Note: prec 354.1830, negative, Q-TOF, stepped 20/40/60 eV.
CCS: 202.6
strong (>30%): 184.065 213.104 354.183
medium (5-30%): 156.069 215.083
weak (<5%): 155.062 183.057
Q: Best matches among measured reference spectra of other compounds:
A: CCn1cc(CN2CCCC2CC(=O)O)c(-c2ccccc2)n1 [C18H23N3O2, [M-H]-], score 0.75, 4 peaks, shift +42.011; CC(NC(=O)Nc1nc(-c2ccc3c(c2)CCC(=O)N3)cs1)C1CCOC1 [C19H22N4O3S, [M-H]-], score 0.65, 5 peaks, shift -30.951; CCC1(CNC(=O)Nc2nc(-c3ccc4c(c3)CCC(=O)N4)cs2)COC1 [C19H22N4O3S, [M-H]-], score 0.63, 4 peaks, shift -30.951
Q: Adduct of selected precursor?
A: [M-H]-
Q: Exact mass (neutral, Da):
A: 355.1896
Q: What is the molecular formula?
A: C20H25N3O3
Q: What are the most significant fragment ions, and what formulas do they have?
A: 215.083 C12H11N2O2-, 213.104 C13H13N2O-, 184.065 C11H8N2O-, 156.069 C10H8N2-, 155.062 C10H7N2-
Q: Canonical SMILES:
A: CCC(CC)c1cc(C(=O)Nc2ccc3c(c2)CCC(=O)N3CC)on1
